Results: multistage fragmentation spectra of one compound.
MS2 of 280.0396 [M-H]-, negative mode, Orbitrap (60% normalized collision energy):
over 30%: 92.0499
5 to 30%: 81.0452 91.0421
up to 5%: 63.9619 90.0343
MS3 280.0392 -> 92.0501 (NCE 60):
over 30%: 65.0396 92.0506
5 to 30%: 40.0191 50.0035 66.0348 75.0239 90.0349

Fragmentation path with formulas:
C11H10N3O4S- -(C5H4N2O4S)-> C6H6N-
formula	C11H11N3O4S
smiles	Cn1ccc(S(=O)(=O)Nc2cccc(C(=O)O)c2)n1
